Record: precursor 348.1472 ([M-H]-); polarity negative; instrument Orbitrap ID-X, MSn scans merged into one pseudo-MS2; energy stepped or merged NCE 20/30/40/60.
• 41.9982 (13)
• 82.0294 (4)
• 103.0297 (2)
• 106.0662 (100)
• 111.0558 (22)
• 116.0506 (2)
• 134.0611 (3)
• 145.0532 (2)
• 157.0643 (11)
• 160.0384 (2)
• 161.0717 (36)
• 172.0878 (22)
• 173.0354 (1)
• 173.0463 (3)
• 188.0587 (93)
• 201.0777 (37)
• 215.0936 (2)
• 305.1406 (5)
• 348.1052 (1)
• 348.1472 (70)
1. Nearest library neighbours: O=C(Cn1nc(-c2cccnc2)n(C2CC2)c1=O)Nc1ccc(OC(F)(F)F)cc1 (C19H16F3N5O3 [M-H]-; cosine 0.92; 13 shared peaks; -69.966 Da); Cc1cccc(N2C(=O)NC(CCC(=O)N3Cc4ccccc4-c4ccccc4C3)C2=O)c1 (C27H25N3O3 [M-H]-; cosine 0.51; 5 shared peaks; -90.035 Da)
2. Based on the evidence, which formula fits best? C19H19N5O2
3. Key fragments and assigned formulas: 201.0777 C10H9N4O-; 106.0662 C7H8N-; 41.9982 CNO-
4. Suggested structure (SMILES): Cc1ccccc1NC(=O)Cn1nc(-c2cccnc2)n(C2CC2)c1=O
